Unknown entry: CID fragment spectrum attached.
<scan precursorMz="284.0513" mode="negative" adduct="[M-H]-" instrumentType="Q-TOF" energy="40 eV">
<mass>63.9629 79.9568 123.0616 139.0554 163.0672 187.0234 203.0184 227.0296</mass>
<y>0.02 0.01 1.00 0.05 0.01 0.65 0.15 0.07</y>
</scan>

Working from [M-H]-: M = 284.0513 + 1.0073 = 285.0586 Da.
Accurate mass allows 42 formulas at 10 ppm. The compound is C11H12FN3O3S (+0.8 ppm, 7 rings plus double bonds).
How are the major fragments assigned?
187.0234 C8H8FO2S-, loss of C3H3N3O
123.0616 C8H8F-, loss of C3H3N3O3S
Fragment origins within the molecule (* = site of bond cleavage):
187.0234 *S(=O)(=O)c1cc(C)c(F)c(C)c1
123.0616 *c1cc(C)c(F)c(C)c1
The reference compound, Cc1cc(S(=O)(=O)Nc2nonc2C)cc(C)c1F, has the formula C11H12FN3O3S.
